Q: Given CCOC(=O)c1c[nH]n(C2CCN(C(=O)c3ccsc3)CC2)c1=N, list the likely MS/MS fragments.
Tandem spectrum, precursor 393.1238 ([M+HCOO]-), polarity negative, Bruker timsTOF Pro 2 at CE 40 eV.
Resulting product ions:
strong (>30%): 108.020 [C4H2N3O-] 154.063 [C6H8N3O2-]
medium (5-30%): 126.001 [C5H4NOS-] 134.034 [C6H4N3O-] 220.108 [C11H14N3O2-]
CCS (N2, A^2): 280.1
